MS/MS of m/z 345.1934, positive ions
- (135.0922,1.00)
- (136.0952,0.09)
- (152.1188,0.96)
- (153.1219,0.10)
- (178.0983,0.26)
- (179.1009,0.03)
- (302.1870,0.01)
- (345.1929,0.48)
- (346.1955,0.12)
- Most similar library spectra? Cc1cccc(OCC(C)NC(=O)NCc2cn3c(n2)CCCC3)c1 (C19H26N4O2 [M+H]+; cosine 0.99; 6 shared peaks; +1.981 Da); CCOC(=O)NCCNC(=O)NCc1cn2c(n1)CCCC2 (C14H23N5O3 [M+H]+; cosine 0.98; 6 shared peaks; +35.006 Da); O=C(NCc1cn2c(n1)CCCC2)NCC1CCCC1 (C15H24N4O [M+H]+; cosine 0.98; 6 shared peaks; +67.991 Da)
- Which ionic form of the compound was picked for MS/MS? [M+H]+
- Elemental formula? C18H24N4O3
- Main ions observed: 178.0983 C9H12N3O+, 152.1188 C8H14N3+, 135.0922 C8H11N2+
- Connectivity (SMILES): COc1cccc(OCCNC(=O)NCc2cn3c(n2)CCCC3)c1
- MS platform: Bruker timsTOF Pro 2
- Energy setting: 20 eV
- CCS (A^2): 177.6
